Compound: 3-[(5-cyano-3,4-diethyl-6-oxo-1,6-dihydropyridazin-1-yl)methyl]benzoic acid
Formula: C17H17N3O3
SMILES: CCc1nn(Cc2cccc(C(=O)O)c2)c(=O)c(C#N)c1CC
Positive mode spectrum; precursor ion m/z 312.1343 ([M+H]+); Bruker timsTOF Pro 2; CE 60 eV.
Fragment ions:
mass_to_charge: [77.0386, 135.0447, 107.0496, 79.0544, 89.0388, 91.0548, 250.0982, 235.0739, 178.0533, 80.0491, 117.0341, 78.0337, 65.0394, 136.0756, 108.0456, 194.0724]
int: [100, 82, 36, 30, 28, 25, 18, 13, 8, 8, 7, 5, 4, 4, 3, 2]
label: ["C6H5+", "C8H7O2+", "C7H7O+", "C6H7+", "C7H5+", "C7H7+", "C15H12N3O+", null, null, null, "C8H5O+", null, null, "C8H10NO+", null, null]
Collision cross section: 174.8
